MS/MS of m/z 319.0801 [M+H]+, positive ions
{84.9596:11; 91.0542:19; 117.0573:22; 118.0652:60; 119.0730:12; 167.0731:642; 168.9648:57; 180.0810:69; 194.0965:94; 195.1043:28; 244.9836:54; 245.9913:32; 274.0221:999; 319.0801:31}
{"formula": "C16H19BrN2", "neutral_losses": "C2H7N (dimethylamine or ethylamine) to 274.0221", "name": "Brompheniramine", "smiles": "CN(C)CCC(c1ccc(Br)cc1)c1ccccn1", "instrument": "Orbitrap ID-X", "collision_energy": "stepped or merged NCE 15/20/30/60"}
